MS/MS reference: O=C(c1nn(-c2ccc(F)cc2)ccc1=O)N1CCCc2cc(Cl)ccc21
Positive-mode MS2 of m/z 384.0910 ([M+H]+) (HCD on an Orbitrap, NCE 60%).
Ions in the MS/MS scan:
- above 30% of base peak: 134.0401,207.0566
- 5-30%: 107.0292,135.0480,141.0448 [C9H5N2+],152.0507,159.0554,160.0432 [C9H5FN2+],161.0511 [C9H6FN2+],167.0498,189.0461 [C10H6FN2O+]
